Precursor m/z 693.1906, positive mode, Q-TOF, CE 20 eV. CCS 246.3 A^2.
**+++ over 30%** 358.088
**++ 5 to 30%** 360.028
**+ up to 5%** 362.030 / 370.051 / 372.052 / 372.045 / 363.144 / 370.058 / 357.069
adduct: [2M+Na]+
neutral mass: 335.0994
formula: C15H12F3N5O
fragments: 358.088 C15H12F3N5NaO+
